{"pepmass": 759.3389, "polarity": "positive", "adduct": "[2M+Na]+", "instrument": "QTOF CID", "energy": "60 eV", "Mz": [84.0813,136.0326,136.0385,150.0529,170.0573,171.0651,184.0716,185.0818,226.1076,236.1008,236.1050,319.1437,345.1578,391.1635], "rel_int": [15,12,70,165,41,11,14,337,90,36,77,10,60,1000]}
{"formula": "C21H24N2O4", "smiles": "O=C(CN1CCCC1C(=O)O)NCc1ccccc1COc1ccccc1"}
